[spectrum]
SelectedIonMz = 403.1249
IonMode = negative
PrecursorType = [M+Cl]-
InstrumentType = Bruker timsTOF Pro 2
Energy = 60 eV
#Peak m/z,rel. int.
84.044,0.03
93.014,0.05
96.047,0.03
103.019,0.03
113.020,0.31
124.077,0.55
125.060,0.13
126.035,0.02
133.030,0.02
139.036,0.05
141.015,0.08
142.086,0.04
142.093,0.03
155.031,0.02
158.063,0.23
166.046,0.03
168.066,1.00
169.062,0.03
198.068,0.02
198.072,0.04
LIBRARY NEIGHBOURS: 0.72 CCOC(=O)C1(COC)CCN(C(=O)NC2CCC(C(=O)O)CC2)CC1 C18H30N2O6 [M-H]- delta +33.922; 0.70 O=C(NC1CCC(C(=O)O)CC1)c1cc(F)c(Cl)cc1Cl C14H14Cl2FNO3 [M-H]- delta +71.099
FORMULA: C18H22F2N2O4
FRAGMENTS: 168.066 C8H10NO3-; 124.077 C7H10NO-; 113.020 C6H3F2-
SMILES: O=C(O)C1CCC(NC(=O)N2CCOC(c3ccc(F)c(F)c3)C2)CC1
